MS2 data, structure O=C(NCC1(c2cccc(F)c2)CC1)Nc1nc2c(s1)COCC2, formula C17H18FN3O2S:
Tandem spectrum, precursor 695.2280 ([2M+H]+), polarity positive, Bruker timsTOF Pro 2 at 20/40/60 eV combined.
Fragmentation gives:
127.031 3
127.033 5
157.043 66 C6H9N2OS+
166.102 3 C10H13FN+
183.022 6 C7H7N2O2S+
348.118 100 C17H19FN3O2S+
